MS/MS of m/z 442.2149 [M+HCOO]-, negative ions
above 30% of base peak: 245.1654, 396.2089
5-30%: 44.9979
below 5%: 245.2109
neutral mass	397.2166
formula	C23H28FN3O2
smiles	Cc1ccc(CNC(=O)C2(C)CCN(C(=O)Nc3ccc(C)c(F)c3)CC2)cc1
name	N1-(3-FLUORO-4-METHYLPHENYL)-4-METHYL-N4-[(4-METHYLPHENYL)METHYL]PIPERIDINE-1,4-DICARBOXAMIDE
instrument	Orbitrap ID-X
collision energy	20% (normalized)
